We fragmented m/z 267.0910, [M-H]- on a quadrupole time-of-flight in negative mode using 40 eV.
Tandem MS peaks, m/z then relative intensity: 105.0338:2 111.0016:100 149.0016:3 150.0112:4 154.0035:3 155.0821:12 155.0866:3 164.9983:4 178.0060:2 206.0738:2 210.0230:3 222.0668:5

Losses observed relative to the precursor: CH3NO (formamide (or NH3 + CO)) to 222.0668. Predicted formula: C13H17ClN2O2. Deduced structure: CC(C)CC(NC(=O)c1ccc(Cl)cc1)C(N)=O. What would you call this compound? 2-[(4-chlorophenyl)formamido]-4-methylpentanamide.
